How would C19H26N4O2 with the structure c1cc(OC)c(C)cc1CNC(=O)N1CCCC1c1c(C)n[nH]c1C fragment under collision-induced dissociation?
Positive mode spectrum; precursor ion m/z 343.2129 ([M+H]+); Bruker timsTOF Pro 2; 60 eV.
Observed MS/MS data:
# Tall [above 30% of base peak]
70.0651
# Medium [5-30%]
91.0545 135.0833
# Short [below 5%]
68.0522 77.0399 120.0529
Collision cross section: 210.7
